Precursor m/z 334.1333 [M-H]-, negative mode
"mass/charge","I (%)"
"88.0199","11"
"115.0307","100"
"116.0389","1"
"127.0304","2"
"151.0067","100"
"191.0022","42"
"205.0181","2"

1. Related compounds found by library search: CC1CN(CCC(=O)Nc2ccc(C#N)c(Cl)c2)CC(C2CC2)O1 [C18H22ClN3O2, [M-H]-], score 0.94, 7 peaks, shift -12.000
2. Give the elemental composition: C17H22ClN3O2
3. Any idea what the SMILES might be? N#Cc1ccc(NC(=O)CCN2CCCCC2CCO)cc1Cl
4. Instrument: Bruker timsTOF Pro 2
5. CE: 60 eV
6. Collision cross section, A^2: 181.0
